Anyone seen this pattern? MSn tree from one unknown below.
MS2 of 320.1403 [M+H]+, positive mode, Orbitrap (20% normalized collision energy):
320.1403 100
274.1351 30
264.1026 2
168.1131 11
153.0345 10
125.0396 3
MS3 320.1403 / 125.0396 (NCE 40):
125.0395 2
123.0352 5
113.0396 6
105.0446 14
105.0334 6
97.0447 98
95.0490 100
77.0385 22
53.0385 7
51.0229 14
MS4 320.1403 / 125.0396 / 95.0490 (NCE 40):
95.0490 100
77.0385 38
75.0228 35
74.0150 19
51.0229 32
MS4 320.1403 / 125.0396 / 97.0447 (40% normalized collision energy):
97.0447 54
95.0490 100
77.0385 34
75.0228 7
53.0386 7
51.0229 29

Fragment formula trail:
C16H19FN3O3+, minus C9H13N3O2 gives C7H6FO+, minus CO gives C6H6F+
1. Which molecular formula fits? C16H18FN3O3
2. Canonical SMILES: Cc1noc(C2CCN(C(C(=O)O)c3ccccc3F)CC2)n1
